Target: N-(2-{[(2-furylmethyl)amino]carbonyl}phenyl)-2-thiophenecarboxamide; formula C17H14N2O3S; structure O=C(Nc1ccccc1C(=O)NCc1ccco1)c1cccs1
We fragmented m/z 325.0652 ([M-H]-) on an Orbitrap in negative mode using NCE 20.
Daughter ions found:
# abundant, > 30 %
325.064 [C17H13N2O3S-], 241.061 [C13H9N2O3-]
# less abundant, 5–30 %
82.996 [C4H3S-], 227.028 [C12H7N2OS-]
